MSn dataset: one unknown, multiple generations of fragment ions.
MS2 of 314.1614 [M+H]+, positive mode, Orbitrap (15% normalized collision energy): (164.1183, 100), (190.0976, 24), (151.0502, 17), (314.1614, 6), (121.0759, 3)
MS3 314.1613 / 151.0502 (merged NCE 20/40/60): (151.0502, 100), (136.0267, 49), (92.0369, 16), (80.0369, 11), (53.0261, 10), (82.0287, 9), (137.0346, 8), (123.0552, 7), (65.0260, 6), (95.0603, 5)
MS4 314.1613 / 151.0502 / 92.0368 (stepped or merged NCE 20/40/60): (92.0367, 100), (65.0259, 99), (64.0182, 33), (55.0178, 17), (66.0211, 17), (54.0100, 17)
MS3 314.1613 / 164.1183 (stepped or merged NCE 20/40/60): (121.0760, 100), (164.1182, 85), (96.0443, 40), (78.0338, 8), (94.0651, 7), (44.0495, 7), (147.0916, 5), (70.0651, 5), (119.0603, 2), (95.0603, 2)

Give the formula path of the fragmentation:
C16H20N5O2+, minus C9H13N3 gives C7H7N2O2+, minus C2H3O2 gives C5H4N2+
C16H20N5O2+, minus C7H6N2O2 gives C9H14N3+
1. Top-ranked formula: C16H19N5O2
2. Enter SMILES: COc1ncccc1NC(=O)N1CCN(c2ccccn2)CC1
